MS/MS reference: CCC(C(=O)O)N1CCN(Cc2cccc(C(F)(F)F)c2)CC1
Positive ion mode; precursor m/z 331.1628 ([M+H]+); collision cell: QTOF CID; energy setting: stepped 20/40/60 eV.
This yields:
83.060 29
84.068 59
84.081 49
97.076 54
98.097 114
99.093 70
109.045 109
126.116 35
127.123 222
130.087 26
159.042 596
202.084 61
214.084 80
245.125 28
285.158 337
331.163 999
